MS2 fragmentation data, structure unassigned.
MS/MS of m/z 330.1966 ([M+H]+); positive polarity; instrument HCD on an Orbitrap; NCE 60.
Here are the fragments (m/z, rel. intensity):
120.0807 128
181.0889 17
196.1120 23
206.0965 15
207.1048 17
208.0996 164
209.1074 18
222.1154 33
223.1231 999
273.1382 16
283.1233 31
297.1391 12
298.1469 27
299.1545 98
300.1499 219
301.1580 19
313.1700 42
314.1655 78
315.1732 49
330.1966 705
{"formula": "C22H23N3", "smiles": "CC1=CC(=C(c2ccc(N)c(C)c2)c2ccc(N)c(C)c2)C=CC1=N", "name": "new fuchsin free base"}
